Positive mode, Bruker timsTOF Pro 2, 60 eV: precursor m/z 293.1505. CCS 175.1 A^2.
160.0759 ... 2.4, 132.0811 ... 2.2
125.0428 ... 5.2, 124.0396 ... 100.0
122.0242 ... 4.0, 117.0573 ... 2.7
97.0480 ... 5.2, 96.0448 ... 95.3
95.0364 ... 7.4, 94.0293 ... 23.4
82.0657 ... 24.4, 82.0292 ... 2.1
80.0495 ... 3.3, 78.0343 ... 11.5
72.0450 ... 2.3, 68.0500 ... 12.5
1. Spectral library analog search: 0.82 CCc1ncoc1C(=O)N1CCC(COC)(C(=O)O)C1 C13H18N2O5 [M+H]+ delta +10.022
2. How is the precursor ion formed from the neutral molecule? [M+H]+
3. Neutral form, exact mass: 292.1423
4. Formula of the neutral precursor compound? C15H20N2O4
5. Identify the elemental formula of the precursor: C15H21N2O4+
6. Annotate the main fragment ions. 124.0396 C6H6NO2+, 96.0448 C5H6NO+, 94.0293 C5H4NO+, 82.0657 C5H8N+, 68.0500 C4H6N+
7. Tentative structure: CC(C)Oc1cncc(C(=O)N2CCC(C(=O)O)CC2)c1
